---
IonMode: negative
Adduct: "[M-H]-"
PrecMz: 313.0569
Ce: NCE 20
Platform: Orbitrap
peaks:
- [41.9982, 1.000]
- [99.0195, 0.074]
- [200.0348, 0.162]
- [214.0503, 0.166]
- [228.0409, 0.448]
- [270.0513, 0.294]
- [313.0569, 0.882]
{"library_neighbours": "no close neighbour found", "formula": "C14H10N4O5", "class": "Azolidines / Imidazolidines", "smiles": "O=C1CN(N=Cc2ccc(-c3ccc([N+](=O)[O-])cc3)o2)C(=O)N1", "name": "dantrolene"}
